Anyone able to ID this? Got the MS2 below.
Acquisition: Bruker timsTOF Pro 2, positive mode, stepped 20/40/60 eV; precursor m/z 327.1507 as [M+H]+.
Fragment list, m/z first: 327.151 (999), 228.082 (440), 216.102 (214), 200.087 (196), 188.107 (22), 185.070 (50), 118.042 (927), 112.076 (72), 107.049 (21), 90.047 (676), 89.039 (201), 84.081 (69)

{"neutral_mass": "326.1431", "fragments": "228.082 C14H11FNO+, 216.102 C13H14NO2+, 200.087 C13H11FN+, 112.076 C6H10NO+, 89.039 C7H5+", "diagnostic_ions": "84.081 = tetrahydropyridinium (piperidine type)", "formula": "C19H19FN2O2", "smiles": "O=C(Nc1ccc(F)cc1)c1ccc(CN2CCCCC2=O)cc1", "name": "N-(4-fluorophenyl)-4-[(2-oxopiperidin-1-yl)methyl]benzamide"}
